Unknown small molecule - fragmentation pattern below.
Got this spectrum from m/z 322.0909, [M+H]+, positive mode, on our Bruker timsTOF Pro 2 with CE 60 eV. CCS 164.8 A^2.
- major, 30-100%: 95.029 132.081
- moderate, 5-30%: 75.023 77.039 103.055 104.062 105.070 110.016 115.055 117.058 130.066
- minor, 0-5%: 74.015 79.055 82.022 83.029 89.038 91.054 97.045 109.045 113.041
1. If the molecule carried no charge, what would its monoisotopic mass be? 321.0835
2. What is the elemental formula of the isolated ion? C16H17FNO3S+
3. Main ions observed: 130.066 C9H8N+, 115.055 C9H7+, 110.016 C6H3FO+, 105.070 C8H9+, 104.062 C8H8+, 95.029 C6H4F+, 77.039 C6H5+, 75.023 C6H3+
4. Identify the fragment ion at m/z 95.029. C6H4F+
5. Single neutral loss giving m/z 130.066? C7H9FO3S
6. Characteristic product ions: 77.039 = phenyl
7. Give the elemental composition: C16H16FNO3S
8. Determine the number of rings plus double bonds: 9
9. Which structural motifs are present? methoxy, sulfonamide, benzene ring, aryl fluoride
10. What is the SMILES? c1cc(OC)c(S(=O)(=O)N2CCc3ccccc3C2)cc1F
